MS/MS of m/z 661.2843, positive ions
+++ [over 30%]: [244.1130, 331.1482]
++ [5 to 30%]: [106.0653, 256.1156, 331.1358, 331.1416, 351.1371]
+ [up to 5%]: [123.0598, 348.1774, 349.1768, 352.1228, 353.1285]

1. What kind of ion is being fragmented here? [2M+H]+
2. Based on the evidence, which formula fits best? C18H19FN2O3
3. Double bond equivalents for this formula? 10
4. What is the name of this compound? methyl N-({4-[3-(3-fluorophenyl)propanamido]phenyl}methyl)carbamate
5. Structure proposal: COC(=O)NCc1ccc(NC(=O)CCc2cccc(F)c2)cc1
6. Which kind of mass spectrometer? Bruker timsTOF Pro 2
7. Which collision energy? 20/40/60 eV combined
8. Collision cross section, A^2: 248.8
